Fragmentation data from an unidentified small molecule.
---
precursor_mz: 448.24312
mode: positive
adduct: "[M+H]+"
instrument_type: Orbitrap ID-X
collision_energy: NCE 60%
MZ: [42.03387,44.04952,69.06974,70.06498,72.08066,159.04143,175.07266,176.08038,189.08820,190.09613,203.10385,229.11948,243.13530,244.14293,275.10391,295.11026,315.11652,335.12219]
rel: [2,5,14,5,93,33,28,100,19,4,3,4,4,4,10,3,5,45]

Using [M+H]+, the arithmetic 448.24312 - 1.0073 gives 447.2358 Da for M.
Candidate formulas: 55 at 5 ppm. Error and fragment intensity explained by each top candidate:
C22H28F3N7 0.0 ppm, 97%
C24H31F6N -0.5 ppm, 97%
C21H32F3N3O4 +3.0 ppm, 95%
Fragment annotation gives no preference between C22H28F3N7 and C24H31F6N; C22H28F3N7 is the formula (0.0 ppm, RDBE 11).
Main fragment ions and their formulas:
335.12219 C15H14F3N6+, loss of C7H15N
315.11652 C15H13F2N6+, loss of C7H16FN
244.14293 C12H16N6+, loss of C10H13F3N
243.13530 C12H15N6+, loss of C10H14F3N
229.11948 C11H13N6+, loss of C11H16F3N
72.08066 C4H10N+, loss of C18H19F3N6
70.06498 C4H8N+, loss of C18H21F3N6
69.06974 C5H9+, loss of C17H20F3N7
44.04952 C2H6N+, loss of C20H23F3N6
Hence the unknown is CC(C1CC1)n1cnc2c(NCc3cccc(C(F)(F)F)c3)nc(NCCN(C)C)nc21, corresponding to C22H28F3N7.
